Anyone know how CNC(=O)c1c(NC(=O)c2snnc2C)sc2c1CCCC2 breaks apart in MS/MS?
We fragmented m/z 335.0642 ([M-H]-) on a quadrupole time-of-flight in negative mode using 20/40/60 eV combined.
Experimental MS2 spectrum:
Mass  Abund
70.996  23
111.027  3
137.043  9
162.038  9
176.041  8
207.024  7
219.060  12
231.060  3
235.055  57
247.091  74
250.037  6
335.064  100
